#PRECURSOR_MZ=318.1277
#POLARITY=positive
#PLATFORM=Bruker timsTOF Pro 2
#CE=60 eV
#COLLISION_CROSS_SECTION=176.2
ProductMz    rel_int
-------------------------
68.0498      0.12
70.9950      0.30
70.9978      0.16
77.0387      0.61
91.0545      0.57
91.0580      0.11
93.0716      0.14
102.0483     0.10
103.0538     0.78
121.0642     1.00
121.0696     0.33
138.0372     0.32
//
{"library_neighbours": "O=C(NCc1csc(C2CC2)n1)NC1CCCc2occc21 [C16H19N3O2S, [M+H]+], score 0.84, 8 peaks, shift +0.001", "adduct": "[M+Na]+", "formula": "C13H20F3NO3", "fragments": "121.0696 C5H9F2N+, 121.0642 C8H9O+, 103.0538 C8H7+, 91.0545 C7H7+, 77.0387 C6H5+, 68.0498 C4H6N+", "smiles": "COC(=O)C1CCCCCC1NC(=O)CCC(F)(F)F"}
